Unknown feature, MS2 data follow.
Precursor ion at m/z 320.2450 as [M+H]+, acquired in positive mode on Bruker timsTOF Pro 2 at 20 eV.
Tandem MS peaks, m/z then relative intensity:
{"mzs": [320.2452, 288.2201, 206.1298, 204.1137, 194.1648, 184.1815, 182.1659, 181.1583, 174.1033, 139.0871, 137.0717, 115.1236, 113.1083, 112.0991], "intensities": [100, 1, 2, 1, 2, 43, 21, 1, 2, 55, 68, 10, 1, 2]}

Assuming [M+H]+, what neutral mass results? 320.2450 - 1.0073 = 319.2377 Da.
Mass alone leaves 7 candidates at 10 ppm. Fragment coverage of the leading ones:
C17H29N5O +1.6 ppm, 100%
C14H30FN5O2 -2.0 ppm, 38%
C15H34N3O2P -3.6 ppm, 38%
Final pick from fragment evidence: C17H29N5O, at +1.6 ppm, RDBE 6.
MS2 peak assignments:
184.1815 C10H22N3+, loss of C7H8N2O
182.1659 C10H20N3+, loss of C7H10N2O
139.0871 C7H11N2O+, loss of C10H19N3
137.0717 C7H9N2O+, loss of C10H21N3
115.1236 C6H15N2+, loss of C11H15N3O
Putative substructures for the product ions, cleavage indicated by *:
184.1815 *N1CCC(N2CCN(CC)CC2)C1
182.1659 *N1CCC(N2CCN(CC)CC2)C1
139.0871 *Cc1cnc(OC)nc1C
137.0717 *Cc1cnc(OC)nc1C
Compound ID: 5-{[3-(4-ethylpiperazin-1-yl)pyrrolidin-1-yl]methyl}-2-methoxy-4-methylpyrimidine; molecular formula C17H29N5O; SMILES CCN1CCN(C2CCN(Cc3cnc(OC)nc3C)C2)CC1
